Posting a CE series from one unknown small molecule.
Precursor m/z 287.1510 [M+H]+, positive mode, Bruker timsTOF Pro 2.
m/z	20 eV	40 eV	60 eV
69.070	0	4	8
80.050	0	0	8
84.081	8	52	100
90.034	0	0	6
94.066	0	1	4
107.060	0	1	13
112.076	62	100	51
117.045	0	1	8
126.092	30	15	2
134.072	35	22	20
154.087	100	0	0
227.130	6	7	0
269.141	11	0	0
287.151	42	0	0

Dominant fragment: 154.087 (C8H12NO2+) at low energy, 84.081 (C5H10N+) at high energy.
Fragments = 269.141 C15H17N4O+; 154.087 C8H12NO2+; 134.072 C7H8N3+; 126.092 C7H12NO+; 112.076 C6H10NO+; 107.060 C6H7N2+; 84.081 C5H10N+
Formula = C15H18N4O2
Smiles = CC(=O)N1CCCC(C(=O)Nc2ccc3c[nH]nc3c2)C1
